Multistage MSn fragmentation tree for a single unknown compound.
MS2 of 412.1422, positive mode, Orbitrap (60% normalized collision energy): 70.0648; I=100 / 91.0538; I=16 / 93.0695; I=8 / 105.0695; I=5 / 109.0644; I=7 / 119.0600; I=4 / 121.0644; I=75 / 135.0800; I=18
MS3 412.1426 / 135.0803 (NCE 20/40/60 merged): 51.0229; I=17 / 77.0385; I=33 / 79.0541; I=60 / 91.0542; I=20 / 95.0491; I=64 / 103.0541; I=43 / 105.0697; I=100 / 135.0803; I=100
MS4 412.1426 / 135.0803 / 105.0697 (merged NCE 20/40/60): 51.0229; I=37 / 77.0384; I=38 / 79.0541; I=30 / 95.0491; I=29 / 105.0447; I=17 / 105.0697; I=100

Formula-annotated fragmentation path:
C22H23ClN3O3+, minus C13H12ClN3O2 gives C9H11O+, minus CH2O gives C8H9+
1. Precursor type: [M+H]+
2. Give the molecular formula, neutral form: C22H22ClN3O3
3. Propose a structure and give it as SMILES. COc1ccccc1CCC(=O)N1CCCC1c1nc(-c2cccc(Cl)c2)no1
4. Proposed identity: 1-{2-[3-(3-CHLOROPHENYL)-1,2,4-OXADIAZOL-5-YL]PYRROLIDIN-1-YL}-3-(2-METHOXYPHENYL)PROPAN-1-ONE
